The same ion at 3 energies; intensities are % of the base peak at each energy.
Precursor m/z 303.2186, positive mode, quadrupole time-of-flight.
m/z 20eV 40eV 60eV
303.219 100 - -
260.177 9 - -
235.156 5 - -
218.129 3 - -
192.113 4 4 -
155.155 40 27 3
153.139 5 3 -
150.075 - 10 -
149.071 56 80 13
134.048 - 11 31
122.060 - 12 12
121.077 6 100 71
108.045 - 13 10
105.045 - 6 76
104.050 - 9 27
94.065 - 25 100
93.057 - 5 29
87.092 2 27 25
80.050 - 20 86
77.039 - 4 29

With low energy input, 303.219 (C17H27N4O+) is the prominent product ion; with high energy input, 94.065 (C6H8N+) is.
Question: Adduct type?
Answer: [M+H]+
Question: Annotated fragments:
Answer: 155.155 C9H19N2+, 149.071 C8H9N2O+, 134.048 C7H6N2O+, 122.060 C7H8NO+, 121.077 C7H9N2+, 108.045 C6H6NO+, 105.045 C6H5N2+, 104.050 C7H6N+
Question: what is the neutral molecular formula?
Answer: C17H26N4O
Question: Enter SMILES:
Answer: Cn1cc(C2CC2C(=O)N2CCN(C3CCCC3)CC2)cn1
